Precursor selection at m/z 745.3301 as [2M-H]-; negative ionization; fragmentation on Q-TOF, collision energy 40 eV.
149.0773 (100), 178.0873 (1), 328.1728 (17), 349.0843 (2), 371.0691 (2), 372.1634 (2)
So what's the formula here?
C21H24FNO4
What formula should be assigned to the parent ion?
C42H47F2N2O8-
Assign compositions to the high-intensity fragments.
149.0773 C10H10F-
Connectivity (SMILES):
COc1cc(OC)cc(C(C(=O)O)N2CCc3ccc(F)cc3C(C)C2)c1
Known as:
2-(3,5-dimethoxyphenyl)-2-(8-fluoro-1-methyl-2,3,4,5-tetrahydro-1H-3-benzazepin-3-yl)acetic acid
